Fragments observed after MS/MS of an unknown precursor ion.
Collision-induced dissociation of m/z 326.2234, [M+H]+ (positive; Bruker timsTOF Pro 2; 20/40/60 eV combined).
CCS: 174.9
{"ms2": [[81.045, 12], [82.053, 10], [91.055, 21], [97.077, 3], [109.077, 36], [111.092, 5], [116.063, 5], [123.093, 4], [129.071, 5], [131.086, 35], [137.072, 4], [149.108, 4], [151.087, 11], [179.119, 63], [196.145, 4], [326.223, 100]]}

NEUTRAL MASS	325.2154
PRECURSOR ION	C20H28N3O+
FRAGMENTS	179.119 C10H15N2O+, 131.086 C10H11+, 109.077 C6H9N2+
DIAGNOSTIC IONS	91.055 = benzyl/tropylium
FORMULA	C20H27N3O
RDBE	9
GROUPS	secondary amine, benzene ring, imidazole
SMILES	CCn1ccnc1C1OCCCC1NC1CCc2ccccc2C1
